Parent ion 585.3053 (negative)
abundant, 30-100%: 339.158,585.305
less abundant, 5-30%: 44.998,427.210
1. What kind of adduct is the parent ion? [M+HCOO]-
2. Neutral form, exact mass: 540.3087
3. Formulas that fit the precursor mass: C25H41FN6O6 (-0.1 ppm), C24H36F4N10 (+1.9 ppm), C32H44O7 (-3.0 ppm), C27H41N8O2P (-3.5 ppm), C31H44F4OS (+4.1 ppm); 105 CHNOPSFCl formulas within 5 ppm
4. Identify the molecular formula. C32H44O7
5. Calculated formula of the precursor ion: C33H45O9-
6. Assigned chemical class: Pregnane steroids
7. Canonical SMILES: CC(C)C(=O)OCC(=O)C12OC(C3CCCCC3)OC1CC1C3CCC4=CC(=O)C=CC4(C)C3C(O)CC12C
8. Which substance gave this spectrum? Ciclesonide
9. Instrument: Orbitrap ID-X
10. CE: NCE 15%
